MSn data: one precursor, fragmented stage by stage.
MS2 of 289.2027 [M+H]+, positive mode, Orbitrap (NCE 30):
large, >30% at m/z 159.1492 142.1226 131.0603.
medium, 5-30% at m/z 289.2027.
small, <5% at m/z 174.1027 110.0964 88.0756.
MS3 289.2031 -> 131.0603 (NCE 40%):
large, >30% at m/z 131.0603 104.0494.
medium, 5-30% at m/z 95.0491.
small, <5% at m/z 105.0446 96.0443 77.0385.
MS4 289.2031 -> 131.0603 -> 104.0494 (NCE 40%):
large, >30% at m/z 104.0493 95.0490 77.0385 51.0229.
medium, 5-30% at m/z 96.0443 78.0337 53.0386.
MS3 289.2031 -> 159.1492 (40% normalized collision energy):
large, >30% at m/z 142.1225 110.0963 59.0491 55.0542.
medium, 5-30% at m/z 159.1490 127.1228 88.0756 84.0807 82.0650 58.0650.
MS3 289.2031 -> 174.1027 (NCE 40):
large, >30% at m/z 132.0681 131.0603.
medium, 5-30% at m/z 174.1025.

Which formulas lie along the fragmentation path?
C16H25N4O+ -(C8H18N2O)-> C8H7N2+ -(CHN)-> C7H6N+
C16H25N4O+ -(C8H6N2)-> C8H19N2O+
C16H25N4O+ -(C6H13NO)-> C10H12N3+
FORMULA	C16H24N4O
NAME	N-[(1H-1,3-benzodiazol-5-yl)methyl]-1-(2-methoxyethyl)piperidin-4-amine
SMILES	COCCN1CCC(NCc2ccc3nc[nH]c3c2)CC1
